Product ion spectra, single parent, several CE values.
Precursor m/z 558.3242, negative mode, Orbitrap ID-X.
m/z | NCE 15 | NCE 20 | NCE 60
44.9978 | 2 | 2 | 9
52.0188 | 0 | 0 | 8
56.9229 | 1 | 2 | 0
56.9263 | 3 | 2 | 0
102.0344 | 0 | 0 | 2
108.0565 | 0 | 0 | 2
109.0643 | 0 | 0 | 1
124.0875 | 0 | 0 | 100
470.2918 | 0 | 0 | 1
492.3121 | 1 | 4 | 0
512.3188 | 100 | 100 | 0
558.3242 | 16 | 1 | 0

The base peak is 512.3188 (C29H40F2N5O-) when the collision energy is low and 124.0875 (C6H10N3-) when it is high.
Which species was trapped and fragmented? [M+HCOO]-
What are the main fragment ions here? 512.3188 C29H40F2N5O-; 124.0875 C6H10N3-
Give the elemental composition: C29H41F2N5O
Which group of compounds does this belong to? Alkaloids and derivatives > Tropane alkaloids
Compound: Maraviroc
Report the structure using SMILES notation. Cc1nnc(C(C)C)n1C1CC2CCC(C1)N2CCC(NC(=O)C1CCC(F)(F)CC1)c1ccccc1
